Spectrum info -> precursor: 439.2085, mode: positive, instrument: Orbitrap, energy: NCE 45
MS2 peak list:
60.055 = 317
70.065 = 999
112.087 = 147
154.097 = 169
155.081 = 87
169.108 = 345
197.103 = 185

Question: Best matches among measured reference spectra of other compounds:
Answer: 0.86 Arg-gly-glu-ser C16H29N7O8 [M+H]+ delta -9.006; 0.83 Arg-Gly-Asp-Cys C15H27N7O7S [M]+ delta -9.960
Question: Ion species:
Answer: [M+Na]+
Question: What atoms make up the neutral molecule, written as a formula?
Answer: C24H32O6
Question: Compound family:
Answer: Hydrolyzable tannins
Question: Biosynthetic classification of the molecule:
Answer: Shikimates and Phenylpropanoids > Lignans
Question: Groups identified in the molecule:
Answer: methoxy; benzene ring
Question: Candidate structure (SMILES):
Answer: c12c(cc(OC)c(OC)c1OC)CC(C)C(C)Cc1cc(OC)c(OC)c(OC)c1-2
Question: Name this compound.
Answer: schisandrin A
Question: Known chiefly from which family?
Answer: Schisandraceae
